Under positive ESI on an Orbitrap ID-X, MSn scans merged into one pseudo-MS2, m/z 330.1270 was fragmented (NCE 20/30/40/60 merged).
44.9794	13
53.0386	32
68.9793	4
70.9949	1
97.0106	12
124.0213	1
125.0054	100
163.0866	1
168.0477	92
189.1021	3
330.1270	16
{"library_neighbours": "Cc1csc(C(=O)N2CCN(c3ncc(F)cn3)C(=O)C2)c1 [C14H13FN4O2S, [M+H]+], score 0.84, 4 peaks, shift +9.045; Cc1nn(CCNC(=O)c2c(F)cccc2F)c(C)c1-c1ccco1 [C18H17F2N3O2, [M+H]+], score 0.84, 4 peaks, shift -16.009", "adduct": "[M+H]+", "candidate_formulas": "C17H19N3O2S (-0.2 ppm), C14H23ClF3NS (+1.6 ppm), C10H22ClFN5O2P (+4.1 ppm); 26 CHNOPSFCl formulas within 5 ppm", "formula": "C17H19N3O2S", "smiles": "Cc1nn(CCNC(=O)c2cc(C)cs2)c(C)c1-c1ccco1"}
